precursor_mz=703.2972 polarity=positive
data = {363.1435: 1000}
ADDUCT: [2M+Na]+
FORMULA: C18H20N4O3
FRAGMENTS: 363.1435 C18H20N4NaO3+
INSTRUMENT: Bruker timsTOF Pro 2
COLLISION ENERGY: 20 eV
CCS: 257.6
